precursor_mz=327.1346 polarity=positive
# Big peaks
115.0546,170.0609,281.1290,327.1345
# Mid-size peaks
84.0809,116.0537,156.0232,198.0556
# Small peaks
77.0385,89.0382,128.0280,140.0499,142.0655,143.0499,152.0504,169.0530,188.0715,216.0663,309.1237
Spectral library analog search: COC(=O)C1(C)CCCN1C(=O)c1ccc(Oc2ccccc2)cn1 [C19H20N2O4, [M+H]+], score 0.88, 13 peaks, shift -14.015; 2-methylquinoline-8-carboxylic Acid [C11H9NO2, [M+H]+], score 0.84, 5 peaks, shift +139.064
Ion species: [M+H]+
Deduce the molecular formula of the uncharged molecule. C18H18N2O4
Neutral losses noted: CH2O2 (formic acid (or H2O + CO)) to 281.1290
In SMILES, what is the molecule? O=C(O)C1CCCCN1C(=O)c1cc(Oc2ccccc2)ccn1
Instrument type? Bruker timsTOF Pro 2
Collision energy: stepped 20/40/60 eV
CCS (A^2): 176.9
